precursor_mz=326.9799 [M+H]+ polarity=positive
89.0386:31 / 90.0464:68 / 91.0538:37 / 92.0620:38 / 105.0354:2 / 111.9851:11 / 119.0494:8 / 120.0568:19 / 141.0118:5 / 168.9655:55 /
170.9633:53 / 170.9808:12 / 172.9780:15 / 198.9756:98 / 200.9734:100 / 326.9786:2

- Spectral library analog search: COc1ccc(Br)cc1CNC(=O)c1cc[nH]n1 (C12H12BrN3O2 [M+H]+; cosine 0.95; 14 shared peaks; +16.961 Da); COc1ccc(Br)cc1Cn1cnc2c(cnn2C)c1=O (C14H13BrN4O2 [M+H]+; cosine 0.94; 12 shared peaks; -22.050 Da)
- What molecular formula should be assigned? C12H11BrN2O2S
- Which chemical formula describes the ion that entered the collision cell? C12H12BrN2O2S+
- What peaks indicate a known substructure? 91.0538 = benzyl/tropylium
- Proposed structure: C(=O)(NCc1cccc(Br)c1OC)c1cscn1
- Instrument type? Bruker timsTOF Pro 2
- Collision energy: stepped 20/40/60 eV
- Collision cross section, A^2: 159.4
